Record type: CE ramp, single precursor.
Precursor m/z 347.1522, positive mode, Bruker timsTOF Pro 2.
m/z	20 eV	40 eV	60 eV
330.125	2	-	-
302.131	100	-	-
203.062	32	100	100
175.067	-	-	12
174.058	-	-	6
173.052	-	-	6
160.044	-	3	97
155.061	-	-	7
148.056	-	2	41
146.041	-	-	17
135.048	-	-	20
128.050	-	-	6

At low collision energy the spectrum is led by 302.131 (C16H17FN3O2+); at high energy, 203.062 (C11H8FN2O+) takes over.
Q: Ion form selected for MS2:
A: [M+H]+
Q: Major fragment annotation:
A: 302.131 C16H17FN3O2+, 203.062 C11H8FN2O+, 175.067 C10H8FN2+, 160.044 C9H5FN2+, 146.041 C9H5FN+
Q: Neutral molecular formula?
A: C17H19FN4O3
Q: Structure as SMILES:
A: COC1CC(C(N)=O)N(C(=O)c2ccn(-c3ccc(F)cc3C)n2)C1
